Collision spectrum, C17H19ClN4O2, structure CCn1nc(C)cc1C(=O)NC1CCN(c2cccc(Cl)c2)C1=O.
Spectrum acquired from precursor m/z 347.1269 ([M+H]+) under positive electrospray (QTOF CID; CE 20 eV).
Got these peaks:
strong (>30%): 137.0715 347.1271
medium (5-30%): 194.0372 329.1156
weak (<5%): 109.0399 111.0919 180.1134
